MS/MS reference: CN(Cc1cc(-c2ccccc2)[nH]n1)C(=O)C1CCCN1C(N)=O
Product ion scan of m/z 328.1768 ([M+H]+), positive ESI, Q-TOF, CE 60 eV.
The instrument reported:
strong (>30%): 127.0547 128.0625 129.0701 157.0765 [C10H9N2+]
medium (5-30%): 70.0660 [C4H8N+]
weak (<5%): 77.0395 [C6H5+] 103.0546 113.0715 [C5H9N2O+]
Collision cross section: 177.4
